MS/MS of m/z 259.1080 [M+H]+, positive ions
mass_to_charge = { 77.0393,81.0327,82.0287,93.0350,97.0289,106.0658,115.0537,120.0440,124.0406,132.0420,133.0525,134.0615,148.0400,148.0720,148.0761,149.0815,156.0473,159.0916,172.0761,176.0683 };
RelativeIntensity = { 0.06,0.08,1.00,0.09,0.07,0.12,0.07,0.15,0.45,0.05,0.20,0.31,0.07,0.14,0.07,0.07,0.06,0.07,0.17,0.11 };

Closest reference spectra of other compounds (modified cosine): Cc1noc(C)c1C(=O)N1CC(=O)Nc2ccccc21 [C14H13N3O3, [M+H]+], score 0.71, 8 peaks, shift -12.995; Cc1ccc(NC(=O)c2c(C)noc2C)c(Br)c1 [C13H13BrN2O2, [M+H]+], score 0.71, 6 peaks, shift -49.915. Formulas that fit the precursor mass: C14H14N2O3 (+1.1 ppm), C9H15ClN6O (+4.4 ppm), C14H14F4 (-9.5 ppm); 25 CHNOPSFCl formulas within 10 ppm. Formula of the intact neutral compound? C14H14N2O3. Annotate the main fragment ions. 134.0615 C8H8NO+, 124.0406 C6H6NO2+, 82.0287 C4H4NO+. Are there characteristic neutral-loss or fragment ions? 77.0393 = phenyl. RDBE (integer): 9. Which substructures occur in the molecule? amide; benzene ring. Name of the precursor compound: 4-(3,5-dimethyl-1,2-oxazole-4-carbonyl)-3,4-dihydro-2H-1,4-benzoxazine. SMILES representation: Cc1noc(C)c1C(=O)N1CCOc2ccccc21. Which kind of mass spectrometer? Bruker timsTOF Pro 2. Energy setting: 40 eV. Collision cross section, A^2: 153.6.
